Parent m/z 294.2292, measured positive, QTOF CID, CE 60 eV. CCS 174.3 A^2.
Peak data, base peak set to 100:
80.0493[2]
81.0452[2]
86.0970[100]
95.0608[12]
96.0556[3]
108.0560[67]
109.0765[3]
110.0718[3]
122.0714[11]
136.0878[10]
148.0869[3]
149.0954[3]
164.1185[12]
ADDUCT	[M+H]+
NEUTRAL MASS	293.2216
PRECURSOR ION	C15H28N5O+
FRAGMENTS	164.1185 C9H14N3+, 136.0878 C7H10N3+, 122.0714 C6H8N3+, 110.0718 C5H8N3+, 108.0560 C5H6N3+, 95.0608 C5H7N2+, 86.0970 C5H12N+
FORMULA	C15H27N5O
RDBE	5
GROUPS	amide, tertiary amine, aniline nitrogen, piperidine, pyrazole
SMILES	CCN(CC)CC(=O)NC1CCCN(c2cnn(C)c2)C1
